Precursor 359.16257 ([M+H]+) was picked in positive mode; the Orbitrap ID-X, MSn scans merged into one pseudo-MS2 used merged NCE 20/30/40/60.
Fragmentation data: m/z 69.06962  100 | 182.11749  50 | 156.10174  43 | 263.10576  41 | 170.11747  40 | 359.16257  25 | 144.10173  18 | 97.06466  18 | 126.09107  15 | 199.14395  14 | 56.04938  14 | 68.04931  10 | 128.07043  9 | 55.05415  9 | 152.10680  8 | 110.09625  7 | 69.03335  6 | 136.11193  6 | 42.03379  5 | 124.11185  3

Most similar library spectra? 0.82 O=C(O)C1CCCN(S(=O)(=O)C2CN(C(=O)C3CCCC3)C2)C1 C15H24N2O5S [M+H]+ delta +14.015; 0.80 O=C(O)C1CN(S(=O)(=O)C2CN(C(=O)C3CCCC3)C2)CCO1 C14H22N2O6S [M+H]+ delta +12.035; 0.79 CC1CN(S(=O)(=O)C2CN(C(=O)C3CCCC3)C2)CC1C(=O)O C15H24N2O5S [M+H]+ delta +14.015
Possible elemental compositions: C10H27N6O4PS (+0.2 ppm), C13H24F2N2O7 (+0.4 ppm), C19H31ClS2 (-0.8 ppm), C16H26N2O5S (-2.7 ppm), C12H19F5N6O (+3.5 ppm); 39 CHNOPSFCl formulas within 5 ppm
Formula: C16H26N2O5S
Contained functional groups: carboxylic acid, amide, sulfonamide, pyrrolidine
Please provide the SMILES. CCC1C(C(=O)O)CCN1S(=O)(=O)C1CN(C(=O)C2CCCC2)C1
Exam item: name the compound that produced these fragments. 1-[(1-cyclopentanecarbonylazetidin-3-yl)sulfonyl]-2-ethylpyrrolidine-3-carboxylic acid
